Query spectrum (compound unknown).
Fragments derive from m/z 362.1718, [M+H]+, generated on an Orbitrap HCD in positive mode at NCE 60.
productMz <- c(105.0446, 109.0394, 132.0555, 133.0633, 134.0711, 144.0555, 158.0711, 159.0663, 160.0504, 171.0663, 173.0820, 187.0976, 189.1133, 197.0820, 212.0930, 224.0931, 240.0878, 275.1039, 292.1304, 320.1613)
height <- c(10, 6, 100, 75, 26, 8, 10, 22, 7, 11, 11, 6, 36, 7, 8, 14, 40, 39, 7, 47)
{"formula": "C19H19N7O", "name": "1-(1H-1,3-BENZODIAZOL-2-YL)-4-(1-ETHYL-1H-PYRAZOL-4-YL)-3-METHYL-1H,4H,5H,6H,7H-PYRAZOLO[3,4-B]PYRIDIN-6-ONE", "smiles": "CCn1cc(C2CC(=O)Nc3c2c(C)nn3-c2nc3ccccc3[nH]2)cn1"}
